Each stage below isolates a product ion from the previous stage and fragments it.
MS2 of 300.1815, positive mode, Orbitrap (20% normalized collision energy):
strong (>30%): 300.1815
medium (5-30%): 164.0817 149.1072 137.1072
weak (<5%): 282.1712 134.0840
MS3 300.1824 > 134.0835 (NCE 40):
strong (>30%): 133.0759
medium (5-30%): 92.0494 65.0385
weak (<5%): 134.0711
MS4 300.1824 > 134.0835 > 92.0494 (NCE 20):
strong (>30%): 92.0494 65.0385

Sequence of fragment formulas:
C16H22N5O+ -(C8H12N3O)-> C8H10N2+ -(C2H4N)-> C6H6N+
What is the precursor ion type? [M+H]+. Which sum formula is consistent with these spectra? C16H21N5O. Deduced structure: C(=O)(Nc1ccccc1N(C)C)C1CCc2nc(C)nn2C1.
